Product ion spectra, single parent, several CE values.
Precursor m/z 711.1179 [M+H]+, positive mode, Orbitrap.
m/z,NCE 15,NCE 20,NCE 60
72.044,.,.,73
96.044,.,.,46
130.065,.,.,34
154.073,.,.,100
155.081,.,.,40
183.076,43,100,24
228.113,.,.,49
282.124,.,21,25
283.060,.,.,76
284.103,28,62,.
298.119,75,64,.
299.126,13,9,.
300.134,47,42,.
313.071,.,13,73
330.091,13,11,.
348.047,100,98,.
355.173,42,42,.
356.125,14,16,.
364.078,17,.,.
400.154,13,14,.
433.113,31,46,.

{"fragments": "348.047 C15H14N3O3S2+, 330.091 C16H16N3O3S+, 282.124 C16H16N3O2+, 183.076 C8H11N2O3+, 155.081 C7H11N2O2+, 130.065 C9H8N+, 72.044 C3H6NO+", "formula": "C31H30N6O6S4", "class": "Organoheterocyclic compounds > Indoles and derivatives > Pyrroloindoles", "name": "Chetomin", "smiles": "N12C(=O)C3(CO)SSC1(CC1(n4cc(CC56SSC(CO)(C(=O)N5C)N(C)C6=O)c5ccccc54)c4ccccc4NC21)C(=O)N3C"}
